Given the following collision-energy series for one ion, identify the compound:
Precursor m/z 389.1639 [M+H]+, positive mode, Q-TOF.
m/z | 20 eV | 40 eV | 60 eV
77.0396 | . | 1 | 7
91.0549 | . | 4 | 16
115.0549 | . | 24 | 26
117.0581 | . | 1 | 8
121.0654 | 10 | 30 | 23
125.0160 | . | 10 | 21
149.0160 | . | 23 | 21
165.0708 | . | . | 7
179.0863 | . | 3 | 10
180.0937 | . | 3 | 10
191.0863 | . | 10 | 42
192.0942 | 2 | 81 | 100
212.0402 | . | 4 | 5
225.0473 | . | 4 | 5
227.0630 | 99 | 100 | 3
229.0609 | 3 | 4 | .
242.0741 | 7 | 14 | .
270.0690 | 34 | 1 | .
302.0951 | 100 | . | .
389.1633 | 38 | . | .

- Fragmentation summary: 302.0951 C17H17ClNO2+; 270.0690 C16H13ClNO+; 242.0741 C15H13ClN+; 149.0160 C9H6Cl+; 125.0160 C7H6Cl+; 121.0654 C8H9O+; 115.0549 C9H7+; 91.0549 C7H7+
- Which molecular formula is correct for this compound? C21H25ClN2O3
- Report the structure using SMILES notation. COC(C(=O)NCC(c1ccc(Cl)cc1)N1CCOCC1)c1ccccc1
